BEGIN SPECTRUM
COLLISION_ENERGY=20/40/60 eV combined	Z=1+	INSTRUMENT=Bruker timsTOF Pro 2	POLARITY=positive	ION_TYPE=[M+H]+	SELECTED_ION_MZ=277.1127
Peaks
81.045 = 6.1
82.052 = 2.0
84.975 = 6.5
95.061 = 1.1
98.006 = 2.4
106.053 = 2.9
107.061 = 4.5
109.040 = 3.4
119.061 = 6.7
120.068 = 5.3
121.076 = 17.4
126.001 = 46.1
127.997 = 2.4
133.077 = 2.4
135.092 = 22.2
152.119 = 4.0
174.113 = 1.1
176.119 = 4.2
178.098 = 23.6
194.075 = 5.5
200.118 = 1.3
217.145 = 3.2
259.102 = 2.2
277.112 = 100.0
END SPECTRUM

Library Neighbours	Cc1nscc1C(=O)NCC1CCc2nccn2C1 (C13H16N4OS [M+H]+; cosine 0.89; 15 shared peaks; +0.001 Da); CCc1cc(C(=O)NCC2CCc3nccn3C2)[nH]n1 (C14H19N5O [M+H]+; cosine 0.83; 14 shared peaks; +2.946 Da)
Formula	C13H16N4OS
Precursor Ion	C13H17N4OS+
Fragments	178.098 C9H12N3O+; 135.092 C8H11N2+; 126.001 C5H4NOS+
Rdbe	8
Smiles	Cc1nscc1C(=O)NCC1CCn2ccnc2C1
